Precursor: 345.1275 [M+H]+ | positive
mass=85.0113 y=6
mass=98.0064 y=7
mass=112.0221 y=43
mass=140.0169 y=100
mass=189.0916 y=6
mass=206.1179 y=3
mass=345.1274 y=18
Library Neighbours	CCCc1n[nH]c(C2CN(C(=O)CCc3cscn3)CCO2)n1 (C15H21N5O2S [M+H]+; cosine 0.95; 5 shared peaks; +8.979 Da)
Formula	C18H20N2O3S
Smiles	O=C(CCc1cscn1)N1CCCC1c1cccc2c1OCCO2
Instrument	Bruker timsTOF Pro 2
Collision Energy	stepped 20/40/60 eV
Ccs	180.1
